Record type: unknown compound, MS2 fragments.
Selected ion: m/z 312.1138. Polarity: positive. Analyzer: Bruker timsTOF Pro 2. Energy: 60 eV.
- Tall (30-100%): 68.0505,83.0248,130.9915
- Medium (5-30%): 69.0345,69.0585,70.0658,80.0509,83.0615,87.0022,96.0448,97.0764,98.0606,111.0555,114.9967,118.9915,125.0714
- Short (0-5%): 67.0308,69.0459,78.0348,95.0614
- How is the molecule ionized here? [M+H]+
- Determine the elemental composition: C12H17N5O3S
- Elucidated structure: CCn1nccc1S(=O)(=O)N1CCC(c2nc(C)no2)C1
